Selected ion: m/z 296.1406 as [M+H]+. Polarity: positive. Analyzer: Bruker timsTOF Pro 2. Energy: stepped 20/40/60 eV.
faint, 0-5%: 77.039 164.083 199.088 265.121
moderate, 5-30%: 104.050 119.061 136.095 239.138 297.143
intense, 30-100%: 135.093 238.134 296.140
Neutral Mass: 295.1321
Candidate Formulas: C12H20F3N3S (+1.1 ppm), C16H22ClNO2 (-2.0 ppm), C9H19ClFN7O (+3.3 ppm), C17H17N3O2 (+4.2 ppm), C10H14FN9O (+9.5 ppm); 23 CHNOPSFCl formulas within 10 ppm
Formula: C17H17N3O2
Precursor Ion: C17H18N3O2+
Diagnostic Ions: 77.039 = phenyl
Smiles: C1OCC1(NC(=O)c1ccnc(C2CC2)n1)c1ccccc1
Name: 2-cyclopropyl-N-(3-phenyloxetan-3-yl)pyrimidine-4-carboxamide
